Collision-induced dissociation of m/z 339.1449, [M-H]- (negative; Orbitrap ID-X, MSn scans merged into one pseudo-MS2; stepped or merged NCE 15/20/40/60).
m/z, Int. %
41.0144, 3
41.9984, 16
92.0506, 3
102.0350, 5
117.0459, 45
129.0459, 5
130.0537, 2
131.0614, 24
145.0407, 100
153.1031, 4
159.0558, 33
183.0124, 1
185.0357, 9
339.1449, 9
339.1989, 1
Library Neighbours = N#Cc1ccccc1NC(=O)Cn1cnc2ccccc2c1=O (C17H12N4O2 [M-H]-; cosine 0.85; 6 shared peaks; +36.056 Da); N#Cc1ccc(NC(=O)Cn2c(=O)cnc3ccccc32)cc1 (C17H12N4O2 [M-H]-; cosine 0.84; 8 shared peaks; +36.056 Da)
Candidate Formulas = C13H21ClN8O (-1.5 ppm), C18H28O2S2 (-2.6 ppm), C14H25FO8 (-3.4 ppm), C18H20N4O3 (-4.0 ppm); 29 CHNOPSFCl formulas within 5 ppm
Formula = C18H20N4O3
Precursor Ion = C18H19N4O3-
Fragments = 159.0558 C9H7N2O-, 145.0407 C8H5N2O-, 131.0614 C8H7N2-, 117.0459 C7H5N2-, 41.9984 CNO-
Diagnostic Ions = 41.9984 = cyanate
Smiles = O=C(NC1CC1)C1CCCN1C(=O)Cn1c(=O)cnc2ccccc21
